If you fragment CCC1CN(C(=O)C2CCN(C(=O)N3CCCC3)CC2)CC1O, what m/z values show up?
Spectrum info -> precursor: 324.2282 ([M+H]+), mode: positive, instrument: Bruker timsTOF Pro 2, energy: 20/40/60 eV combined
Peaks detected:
67.0548 | 30 "C5H7+"
79.0544 | 27 "C6H7+"
81.0701 | 73 "C6H9+"
86.0238 | 35 "C3H4NO2+"
98.0603 | 156 "C5H8NO+"
98.0967 | 120 "C6H12N+"
110.0605 | 38 "C6H8NO+"
112.0757 | 51 "C6H10NO+"
116.1074 | 111 "C6H14NO+"
142.0868 | 178 "C7H12NO2+"
209.1290 | 49 "C11H17N2O2+"
209.1652 | 130 "C12H21N2O+"
210.1491 | 472 "C12H20NO2+"
225.1603 | 28 "C12H21N2O2+"
253.1553 | 1000 "C13H21N2O3+"
324.2288 | 720 "C17H30N3O3+"
